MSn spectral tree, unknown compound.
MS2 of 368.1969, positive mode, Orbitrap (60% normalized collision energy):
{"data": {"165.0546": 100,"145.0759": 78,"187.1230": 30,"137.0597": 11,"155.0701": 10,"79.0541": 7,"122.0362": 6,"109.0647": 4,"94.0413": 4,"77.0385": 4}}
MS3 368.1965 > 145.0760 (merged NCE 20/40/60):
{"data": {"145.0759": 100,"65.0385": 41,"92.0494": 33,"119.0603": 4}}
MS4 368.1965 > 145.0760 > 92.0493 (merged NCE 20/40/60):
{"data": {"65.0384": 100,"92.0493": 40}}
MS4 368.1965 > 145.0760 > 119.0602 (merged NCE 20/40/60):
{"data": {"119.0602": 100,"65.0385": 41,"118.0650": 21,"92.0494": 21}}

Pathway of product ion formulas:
C21H26N3O3+ -(C12H17NO3)-> C9H9N2+ -(C3H3N)-> C6H6N+
C21H26N3O3+ -(C12H17NO3)-> C9H9N2+ -(C2H2)-> C7H7N2+
1. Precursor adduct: [M+H]+
2. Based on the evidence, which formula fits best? C21H25N3O3
3. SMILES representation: CCCn1c(C(C)NC(=O)c2ccc(OC)c(OC)c2)nc2ccccc21
